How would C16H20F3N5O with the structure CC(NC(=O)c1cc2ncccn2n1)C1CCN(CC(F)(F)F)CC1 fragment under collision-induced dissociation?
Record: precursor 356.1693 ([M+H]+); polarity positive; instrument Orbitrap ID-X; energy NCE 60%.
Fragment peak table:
high, over 30%: [55.0540 [C4H7+], 112.0364 [C3H5F3N+], 118.0520, 126.0522 [C4H7F3N+], 138.0521 [C5H7F3N+], 146.0346 [C7H4N3O+], 164.0451, 194.1146 [C9H15F3N+]]
mid, 5 to 30%: [92.0308 [C3H4F2N+], 110.0209 [C3H3F3N+]]
